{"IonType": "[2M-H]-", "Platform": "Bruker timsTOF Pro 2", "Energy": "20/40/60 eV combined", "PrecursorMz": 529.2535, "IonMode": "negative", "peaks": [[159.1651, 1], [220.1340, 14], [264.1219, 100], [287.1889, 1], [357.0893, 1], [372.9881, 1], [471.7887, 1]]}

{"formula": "C14H19NO4", "smiles": "CCc1cc(C)c(C(=O)N2CCC(C)(C(=O)O)C2)o1"}
